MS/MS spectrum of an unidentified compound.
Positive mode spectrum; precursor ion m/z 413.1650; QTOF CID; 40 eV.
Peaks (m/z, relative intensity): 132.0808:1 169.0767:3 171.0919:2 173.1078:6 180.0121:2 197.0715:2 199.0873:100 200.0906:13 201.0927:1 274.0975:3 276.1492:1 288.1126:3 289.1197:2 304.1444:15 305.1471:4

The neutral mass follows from [M+H]+ as 413.1650 - 1.0073 = 412.1577 Da.
Of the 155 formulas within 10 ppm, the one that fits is C21H24N4O3S (+2.0 ppm, RDBE 12).
Candidate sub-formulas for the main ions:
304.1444 C19H18N3O+, loss of C2H7NO2S
199.0873 C12H11N2O+, loss of C9H14N2O2S
173.1078 C11H13N2+, loss of C10H12N2O3S
In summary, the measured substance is Cc1cccc(-n2ncc(C(=O)Nc3cc(S(=O)(=O)N(C)C)ccc3C)c2C)c1, of composition C21H24N4O3S.
